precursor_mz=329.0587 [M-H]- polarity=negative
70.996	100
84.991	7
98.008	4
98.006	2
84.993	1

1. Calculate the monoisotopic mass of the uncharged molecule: 330.0650
2. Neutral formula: C14H13F3N2O2S
3. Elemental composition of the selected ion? C14H12F3N2O2S-
4. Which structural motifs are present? amide, benzene ring, thiazole, trifluoromethyl
5. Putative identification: 4-methyl-N-{1-[4-(trifluoromethoxy)phenyl]ethyl}-1,3-thiazole-5-carboxamide
6. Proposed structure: Cc1ncsc1C(=O)NC(C)c1ccc(OC(F)(F)F)cc1
7. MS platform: Bruker timsTOF Pro 2
8. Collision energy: 60 eV
9. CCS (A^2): 173.8
